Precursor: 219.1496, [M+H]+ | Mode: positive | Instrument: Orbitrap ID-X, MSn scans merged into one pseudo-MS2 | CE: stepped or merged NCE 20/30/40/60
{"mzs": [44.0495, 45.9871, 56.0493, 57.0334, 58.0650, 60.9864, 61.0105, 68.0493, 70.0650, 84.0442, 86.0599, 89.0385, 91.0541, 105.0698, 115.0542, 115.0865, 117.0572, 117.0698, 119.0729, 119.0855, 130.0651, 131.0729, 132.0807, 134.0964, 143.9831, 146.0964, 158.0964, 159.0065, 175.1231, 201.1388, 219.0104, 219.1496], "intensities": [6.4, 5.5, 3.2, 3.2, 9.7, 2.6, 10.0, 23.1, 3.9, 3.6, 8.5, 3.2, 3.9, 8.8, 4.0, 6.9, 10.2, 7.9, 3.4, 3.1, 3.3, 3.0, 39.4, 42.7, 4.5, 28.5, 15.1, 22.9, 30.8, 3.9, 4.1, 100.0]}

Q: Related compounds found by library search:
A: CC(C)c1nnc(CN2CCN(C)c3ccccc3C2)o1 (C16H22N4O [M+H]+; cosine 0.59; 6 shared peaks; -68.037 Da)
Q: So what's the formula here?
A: C13H18N2O
Q: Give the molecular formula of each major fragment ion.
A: 175.1231 C11H15N2+; 134.0964 C9H12N+; 132.0807 C9H10N+
Q: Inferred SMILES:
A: OC1CNCC1N1CCc2ccccc2C1
